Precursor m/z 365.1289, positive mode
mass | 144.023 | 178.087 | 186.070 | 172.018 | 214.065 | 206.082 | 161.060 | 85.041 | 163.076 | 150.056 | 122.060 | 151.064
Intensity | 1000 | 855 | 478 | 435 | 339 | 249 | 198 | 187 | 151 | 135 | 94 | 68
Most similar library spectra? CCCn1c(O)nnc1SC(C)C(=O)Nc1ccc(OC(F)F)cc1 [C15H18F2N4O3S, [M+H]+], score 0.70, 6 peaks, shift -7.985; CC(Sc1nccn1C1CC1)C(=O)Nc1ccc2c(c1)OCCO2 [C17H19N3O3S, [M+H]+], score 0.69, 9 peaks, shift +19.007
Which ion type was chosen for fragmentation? [M+H]+
Formulas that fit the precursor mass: C16H20N4O4S (+3.0 ppm), C12H26ClFN2O5S (-5.2 ppm), C18H27Cl2FS (+6.0 ppm); 114 CHNOPSFCl formulas within 10 ppm
What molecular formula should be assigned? C16H20N4O4S
Exercise: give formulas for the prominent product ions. 206.082 C11H12NO3+, 186.070 C7H12N3OS+, 178.087 C10H12NO2+, 161.060 C10H9O2+, 144.023 C4H6N3OS+
What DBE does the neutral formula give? 9
Functional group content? amide, thioether, benzene ring
Assigned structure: CCCn1c(O)nnc1SC(C)C(=O)Nc1ccc2c(c1)OCCO2
Instrument: Bruker timsTOF Pro 2
Which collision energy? 40 eV
CCS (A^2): 189.2
